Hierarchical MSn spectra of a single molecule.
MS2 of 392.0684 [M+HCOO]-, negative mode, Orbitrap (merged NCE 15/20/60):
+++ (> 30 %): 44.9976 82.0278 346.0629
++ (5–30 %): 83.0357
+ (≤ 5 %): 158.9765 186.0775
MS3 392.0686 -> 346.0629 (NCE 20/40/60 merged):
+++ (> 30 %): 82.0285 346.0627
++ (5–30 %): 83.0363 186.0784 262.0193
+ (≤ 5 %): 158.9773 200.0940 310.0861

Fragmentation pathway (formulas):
C17H16Cl2N5O2- -(CH2O2)-> C16H14Cl2N5-
{"formula": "C16H15Cl2N5", "smiles": "Clc1cccc(Cl)c1CNc1ccc(CNc2ncn[nH]2)cc1"}
